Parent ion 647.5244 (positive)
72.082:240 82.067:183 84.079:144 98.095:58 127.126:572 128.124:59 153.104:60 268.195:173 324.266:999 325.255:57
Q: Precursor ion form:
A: [2M+H]+
Q: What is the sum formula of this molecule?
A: C18H33N3O2
Q: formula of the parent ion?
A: C36H67N6O4+
Q: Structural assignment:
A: CC(C)(C)OC1CC(CCNC(=O)N2CCN3CCC2CC3)C1
Q: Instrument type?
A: Bruker timsTOF Pro 2
Q: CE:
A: 60 eV
Q: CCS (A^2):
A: 275.5
